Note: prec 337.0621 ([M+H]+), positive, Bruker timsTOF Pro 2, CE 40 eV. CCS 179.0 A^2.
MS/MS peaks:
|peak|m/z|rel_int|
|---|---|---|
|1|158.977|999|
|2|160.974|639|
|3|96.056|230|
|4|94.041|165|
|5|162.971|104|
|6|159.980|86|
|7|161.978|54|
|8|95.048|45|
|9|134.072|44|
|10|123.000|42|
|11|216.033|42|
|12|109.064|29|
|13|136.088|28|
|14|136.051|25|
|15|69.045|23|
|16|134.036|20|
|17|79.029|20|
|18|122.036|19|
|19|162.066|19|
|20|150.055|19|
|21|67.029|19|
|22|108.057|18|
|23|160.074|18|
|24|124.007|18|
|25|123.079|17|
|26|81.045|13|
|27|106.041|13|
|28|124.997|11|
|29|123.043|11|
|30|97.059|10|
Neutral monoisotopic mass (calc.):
336.0545
Peak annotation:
158.977 C7H5Cl2+, 96.056 C4H6N3+, 94.041 C4H4N3+
Determine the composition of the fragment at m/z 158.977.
C7H5Cl2+
Best-fit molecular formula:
C15H14Cl2N4O
Unsaturation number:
10
Which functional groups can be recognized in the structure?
amide, benzene ring, aryl chloride
Best-matching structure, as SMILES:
Nc1nccnc1C(=O)N(Cc1ccc(Cl)c(Cl)c1)C1CC1
Structure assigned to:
3-amino-N-cyclopropyl-N-[(3,4-dichlorophenyl)methyl]pyrazine-2-carboxamide
